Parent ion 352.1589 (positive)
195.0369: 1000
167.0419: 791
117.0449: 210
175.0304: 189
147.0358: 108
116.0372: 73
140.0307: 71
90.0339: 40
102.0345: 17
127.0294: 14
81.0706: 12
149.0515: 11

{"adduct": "[M+H]+", "candidate_formulas": "C16H19F2N5O2 (+2.7 ppm), C11H20ClF2N9 (+5.1 ppm), C13H26ClN5O2S (+5.8 ppm), C15H23F2NO6 (+6.5 ppm); 51 CHNOPSFCl formulas within 10 ppm", "formula": "C16H19F2N5O2", "fragments": "195.0369 C9H5F2N2O+, 167.0419 C8H5F2N2+, 117.0449 C7H5N2+", "groups": "amide; urea; benzene ring; piperidine; imidazole", "smiles": "NC(=O)N1CCCC(CNC(=O)c2ccc3[nH]c(C(F)F)nc3c2)C1", "name": "N-[(1-carbamoylpiperidin-3-yl)methyl]-2-(difluoromethyl)-1H-1,3-benzodiazole-5-carboxamide", "instrument": "Bruker timsTOF Pro 2", "collision_energy": "60 eV", "ccs": "185.4"}
